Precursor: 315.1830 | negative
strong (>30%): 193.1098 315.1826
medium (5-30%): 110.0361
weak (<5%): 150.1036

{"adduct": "[M-H]-", "neutral_mass": "316.1899", "formula": "C17H24N4O2", "rdbe": "8", "smiles": "NC(=O)c1cn[nH]c1C1CCCCN1C(=O)CC1=CCCCC1", "instrument": "Bruker timsTOF Pro 2", "collision_energy": "20/40/60 eV combined", "ccs": "174.9"}
